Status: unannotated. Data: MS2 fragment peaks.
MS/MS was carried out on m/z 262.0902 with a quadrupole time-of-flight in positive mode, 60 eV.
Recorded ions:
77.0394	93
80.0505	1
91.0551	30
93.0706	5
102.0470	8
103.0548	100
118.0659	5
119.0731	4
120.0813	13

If [M+H]+ is correct, the neutral compound is 262.0902 - 1.0073 = 261.0829 Da.
The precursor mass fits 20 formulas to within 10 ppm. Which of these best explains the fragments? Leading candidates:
C12H9F2N5 +1.2 ppm, 100%
C14H15NO2S +2.2 ppm, 100%
C9H10F3N5O -3.1 ppm, 100%
Fragments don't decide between C14H15NO2S and C12H9F2N5 here. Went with C14H15NO2S (+2.2 ppm, RDBE 8).
Peak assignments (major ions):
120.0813 C8H10N+, loss of C6H6O2S
118.0659 C8H8N+, loss of C6H8O2S
103.0548 C8H7+, loss of C6H9NO2S
102.0470 C8H6+, loss of C6H10NO2S
93.0706 C7H9+, loss of C7H7NO2S
91.0551 C7H7+, loss of C7H9NO2S; benzyl/tropylium
77.0394 C6H5+, loss of C8H11NO2S; phenyl
Give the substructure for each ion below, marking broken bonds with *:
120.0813 *C(CN)c1ccccc1
118.0659 *C(CN)c1ccccc1
103.0548 *CC(*)c1ccccc1
102.0470 *CC(*)c1ccccc1
All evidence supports C14H15NO2S with the connectivity NCC(c1ccccc1)S(=O)(=O)c1ccccc1.
